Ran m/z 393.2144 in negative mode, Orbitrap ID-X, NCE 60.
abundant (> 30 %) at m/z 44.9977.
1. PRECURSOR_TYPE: [M+HCOO]-
2. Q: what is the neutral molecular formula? C18H28N4O3
3. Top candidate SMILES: CNC(=O)NCC(=O)NCC1CCN(CC(O)c2ccccc2)CC1
